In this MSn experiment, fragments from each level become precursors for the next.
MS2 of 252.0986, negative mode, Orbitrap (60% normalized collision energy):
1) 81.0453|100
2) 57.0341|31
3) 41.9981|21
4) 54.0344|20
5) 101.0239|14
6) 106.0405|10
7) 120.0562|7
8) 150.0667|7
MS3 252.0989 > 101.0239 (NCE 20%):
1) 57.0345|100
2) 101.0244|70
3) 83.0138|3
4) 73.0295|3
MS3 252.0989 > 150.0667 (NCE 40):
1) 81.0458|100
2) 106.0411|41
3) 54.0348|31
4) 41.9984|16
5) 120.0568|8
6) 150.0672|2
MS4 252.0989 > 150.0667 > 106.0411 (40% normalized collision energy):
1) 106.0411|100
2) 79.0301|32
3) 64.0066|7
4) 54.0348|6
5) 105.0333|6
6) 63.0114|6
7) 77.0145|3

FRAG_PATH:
C11H14N3O4- -(C7H9N3O)-> C4H5O3-
C11H14N3O4- -(C4H6O3)-> C7H8N3O- -(C2H4O)-> C5H4N3-
Question: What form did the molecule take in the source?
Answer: [M-H]-
Question: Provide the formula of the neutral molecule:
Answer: C11H15N3O4
Question: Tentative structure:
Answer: Cc1cn[nH]c1C(=O)N1CCOCC1CC(=O)O
